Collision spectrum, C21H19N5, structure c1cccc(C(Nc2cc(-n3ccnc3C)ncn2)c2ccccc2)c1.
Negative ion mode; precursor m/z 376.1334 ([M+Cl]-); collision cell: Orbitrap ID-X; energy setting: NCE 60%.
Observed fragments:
# Peak m/z,I,Annotation
76.0187,27.2,
81.0452,18.8,C4H5N2-
94.0293,100.0,
159.0668,14.4,
